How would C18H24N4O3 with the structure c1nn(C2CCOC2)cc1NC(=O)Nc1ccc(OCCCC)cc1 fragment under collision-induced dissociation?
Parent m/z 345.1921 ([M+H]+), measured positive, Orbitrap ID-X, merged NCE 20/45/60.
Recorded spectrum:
m/z 41.038 ... 3; 43.054 ... 4; 57.044 ... 6; 71.049 ... 24; 84.055 ... 15; 110.035 ... 15; 110.060 ... 13; 154.097 ... 5; 166.122 ... 14; 180.077 ... 22; 275.150 ... 6; 345.192 ... 100.
